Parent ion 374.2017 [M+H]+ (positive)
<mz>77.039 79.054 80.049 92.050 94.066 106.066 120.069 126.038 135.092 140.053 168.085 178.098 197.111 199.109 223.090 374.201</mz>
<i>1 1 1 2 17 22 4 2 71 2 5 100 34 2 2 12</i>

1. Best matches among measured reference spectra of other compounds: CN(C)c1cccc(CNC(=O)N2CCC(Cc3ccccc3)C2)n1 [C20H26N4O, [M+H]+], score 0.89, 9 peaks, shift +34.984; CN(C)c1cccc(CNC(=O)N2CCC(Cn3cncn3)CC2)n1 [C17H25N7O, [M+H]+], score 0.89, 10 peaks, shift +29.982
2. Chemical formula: C19H27N5OS
3. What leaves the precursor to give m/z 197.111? C9H11N3O
4. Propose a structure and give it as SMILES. CCc1csc(C2CCCN(C(=O)NCc3cccc(N(C)C)n3)C2)n1
5. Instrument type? Bruker timsTOF Pro 2
6. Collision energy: stepped 20/40/60 eV
7. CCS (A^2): 185.3
